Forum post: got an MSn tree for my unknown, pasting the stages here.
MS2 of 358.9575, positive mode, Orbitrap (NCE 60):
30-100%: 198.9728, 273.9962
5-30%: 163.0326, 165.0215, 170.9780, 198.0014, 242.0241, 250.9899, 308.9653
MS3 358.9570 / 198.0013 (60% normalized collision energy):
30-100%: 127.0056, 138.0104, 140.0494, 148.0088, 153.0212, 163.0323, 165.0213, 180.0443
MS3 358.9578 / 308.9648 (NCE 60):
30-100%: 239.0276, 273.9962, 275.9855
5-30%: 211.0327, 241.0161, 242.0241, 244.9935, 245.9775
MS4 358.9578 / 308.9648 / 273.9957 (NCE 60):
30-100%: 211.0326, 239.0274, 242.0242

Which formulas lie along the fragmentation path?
C14H10Cl3N2OS+, minus CH3Cl gives C13H7Cl2N2OS+, minus Cl gives C13H7ClN2OS+
1. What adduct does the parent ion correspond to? [M+H]+
2. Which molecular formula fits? C14H9Cl3N2OS
3. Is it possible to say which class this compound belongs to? Organooxygen compounds / Ethers
4. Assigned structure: CSc1nc2cc(Oc3cccc(Cl)c3Cl)c(Cl)cc2[nH]1
5. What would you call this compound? Triclabendazole
